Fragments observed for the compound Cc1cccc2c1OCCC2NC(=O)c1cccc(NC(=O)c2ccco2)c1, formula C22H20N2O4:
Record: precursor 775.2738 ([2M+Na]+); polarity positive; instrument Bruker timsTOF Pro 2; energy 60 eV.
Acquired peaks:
strong (>30%): 399.132 [C22H20N2NaO4+]
medium (5-30%): 253.060 [C12H10N2NaO3+]
weak (<5%): 147.080 [C10H11O+] 214.052
CCS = 282.0
